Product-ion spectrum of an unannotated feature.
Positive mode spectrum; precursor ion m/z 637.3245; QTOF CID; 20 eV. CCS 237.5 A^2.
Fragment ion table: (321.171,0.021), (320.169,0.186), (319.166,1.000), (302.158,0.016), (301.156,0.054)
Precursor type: [2M+H]+
Monoisotopic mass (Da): 318.1580
Label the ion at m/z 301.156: C17H21N2O3+
Q: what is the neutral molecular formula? C17H22N2O4
Substructure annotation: carboxylic acid; amide; lactam; benzene ring
Structure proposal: CC(C)N1CC(C(=O)NCCc2cccc(C(=O)O)c2)CC1=O
Common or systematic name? 3-(2-{[5-oxo-1-(propan-2-yl)pyrrolidin-3-yl]formamido}ethyl)benzoic acid
